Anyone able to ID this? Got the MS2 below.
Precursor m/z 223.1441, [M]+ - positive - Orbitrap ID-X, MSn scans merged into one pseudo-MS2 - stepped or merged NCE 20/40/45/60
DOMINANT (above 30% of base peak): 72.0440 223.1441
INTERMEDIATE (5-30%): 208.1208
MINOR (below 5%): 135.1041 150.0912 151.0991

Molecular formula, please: C12H19N2O2+. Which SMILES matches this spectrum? CN(C)C(=O)Oc1cccc([N+](C)(C)C)c1. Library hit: Neostigmine.
